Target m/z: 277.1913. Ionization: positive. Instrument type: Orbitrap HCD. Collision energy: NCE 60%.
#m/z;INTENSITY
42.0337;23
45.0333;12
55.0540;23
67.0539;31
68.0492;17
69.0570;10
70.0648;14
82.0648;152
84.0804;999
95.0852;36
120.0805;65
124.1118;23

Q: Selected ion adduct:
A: [M+H]+
Q: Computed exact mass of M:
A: 276.1838
Q: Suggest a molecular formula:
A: C16H24N2O2
Q: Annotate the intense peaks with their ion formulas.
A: 120.0805 C8H10N+; 84.0804 C5H10N+; 82.0648 C5H8N+
Q: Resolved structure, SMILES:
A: C1CCC(CC(C)O)N1CC(=O)Nc1ccccc1C
